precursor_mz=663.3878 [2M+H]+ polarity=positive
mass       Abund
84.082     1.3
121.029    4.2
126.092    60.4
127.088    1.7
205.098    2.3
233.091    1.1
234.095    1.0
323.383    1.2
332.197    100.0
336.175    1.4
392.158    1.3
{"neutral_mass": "331.1896", "formula": "C18H25N3O3", "fragments": "332.197 C18H26N3O3+, 126.092 C7H12NO+, 121.029 C7H5O2+", "smiles": "CC1CCN(C(=O)N2CCN(C(=O)c3cccc(O)c3)CC2)CC1", "name": "3-[4-(4-methylpiperidine-1-carbonyl)piperazine-1-carbonyl]phenol", "instrument": "Bruker timsTOF Pro 2", "collision_energy": "40 eV", "ccs": "251.1"}
